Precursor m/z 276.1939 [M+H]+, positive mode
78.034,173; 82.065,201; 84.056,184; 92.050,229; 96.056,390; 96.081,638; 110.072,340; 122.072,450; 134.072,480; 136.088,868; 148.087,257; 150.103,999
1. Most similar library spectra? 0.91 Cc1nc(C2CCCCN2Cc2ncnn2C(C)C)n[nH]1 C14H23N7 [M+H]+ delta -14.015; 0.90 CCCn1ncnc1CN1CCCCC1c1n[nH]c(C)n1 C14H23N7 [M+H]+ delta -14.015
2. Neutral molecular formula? C13H21N7
3. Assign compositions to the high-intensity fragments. 150.103 C8H12N3+, 148.087 C8H10N3+, 136.088 C7H10N3+, 134.072 C7H8N3+, 122.072 C6H8N3+, 110.072 C5H8N3+, 96.081 C6H10N+, 96.056 C4H6N3+
4. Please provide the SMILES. CCn1ncnc1CN1CCCCC1c1n[nH]c(C)n1
5. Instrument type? Bruker timsTOF Pro 2
6. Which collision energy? 60 eV
